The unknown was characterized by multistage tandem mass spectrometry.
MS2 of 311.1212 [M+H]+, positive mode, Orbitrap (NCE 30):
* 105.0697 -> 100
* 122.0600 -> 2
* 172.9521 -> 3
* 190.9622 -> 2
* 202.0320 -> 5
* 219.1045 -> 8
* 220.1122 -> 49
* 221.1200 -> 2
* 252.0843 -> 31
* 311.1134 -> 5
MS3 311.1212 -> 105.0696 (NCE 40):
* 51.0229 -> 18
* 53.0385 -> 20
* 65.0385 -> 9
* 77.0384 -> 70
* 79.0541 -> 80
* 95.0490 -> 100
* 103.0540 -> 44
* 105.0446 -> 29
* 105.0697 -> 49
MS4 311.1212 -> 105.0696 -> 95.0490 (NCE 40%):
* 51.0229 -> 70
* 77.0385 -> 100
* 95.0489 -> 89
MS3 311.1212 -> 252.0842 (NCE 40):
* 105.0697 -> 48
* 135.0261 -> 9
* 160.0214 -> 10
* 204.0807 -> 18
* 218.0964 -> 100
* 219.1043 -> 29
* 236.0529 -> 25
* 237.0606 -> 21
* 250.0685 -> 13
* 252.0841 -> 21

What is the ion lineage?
C18H19N2OS+ -(C10H10N2OS)-> C8H9+
C18H19N2OS+ -(C2H5NO)-> C16H14NS+
Question: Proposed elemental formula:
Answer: C18H18N2OS
Question: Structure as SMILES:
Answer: Cc1ccccc1Cn1cc(SCC(N)=O)c2ccccc21
